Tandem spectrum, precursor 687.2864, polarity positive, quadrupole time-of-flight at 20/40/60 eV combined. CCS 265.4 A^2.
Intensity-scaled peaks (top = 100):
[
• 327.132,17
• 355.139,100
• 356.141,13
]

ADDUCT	[2M+Na]+
FORMULA	C16H20N4O4
SMILES	O1CCCC1COCC(=O)Nc1cn(-c2cccc(OC)c2)nn1
